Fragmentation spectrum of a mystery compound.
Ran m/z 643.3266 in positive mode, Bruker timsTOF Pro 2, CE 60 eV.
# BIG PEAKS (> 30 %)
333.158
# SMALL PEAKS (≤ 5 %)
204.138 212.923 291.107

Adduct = [2M+Na]+
Neutral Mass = 310.1681
Precursor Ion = C38H44N4NaO4+
Fragments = 333.158 C19H22N2NaO2+
Formula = C19H22N2O2
Rdbe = 10
Groups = amide, benzene ring, pyridine
Smiles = Cc1cc2c(cc1C)CCN2C(=O)c1ncccc1OC(C)C
